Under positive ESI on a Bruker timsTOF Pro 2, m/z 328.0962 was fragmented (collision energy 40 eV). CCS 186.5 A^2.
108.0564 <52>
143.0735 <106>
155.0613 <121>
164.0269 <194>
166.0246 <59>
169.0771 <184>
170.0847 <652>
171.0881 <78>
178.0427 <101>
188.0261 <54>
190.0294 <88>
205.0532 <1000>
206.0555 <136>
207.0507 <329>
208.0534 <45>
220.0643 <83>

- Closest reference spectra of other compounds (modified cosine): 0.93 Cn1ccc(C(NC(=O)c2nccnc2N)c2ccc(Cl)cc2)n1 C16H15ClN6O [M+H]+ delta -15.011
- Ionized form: [M+H]+
- Which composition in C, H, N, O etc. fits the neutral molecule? C16H14ClN5O
- What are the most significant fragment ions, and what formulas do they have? 220.0643 C11H11ClN3+, 205.0532 C11H10ClN2+, 188.0261 C11H7ClN+, 170.0847 C11H10N2+, 108.0564 C5H6N3+
- Present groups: amide; benzene ring; pyrazole; aryl chloride
- In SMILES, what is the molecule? Cn1ccc(C(NC(=O)c2ccnnc2)c2ccc(Cl)cc2)n1
- Name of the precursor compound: N-[(4-chlorophenyl)(1-methyl-1H-pyrazol-3-yl)methyl]pyridazine-4-carboxamide
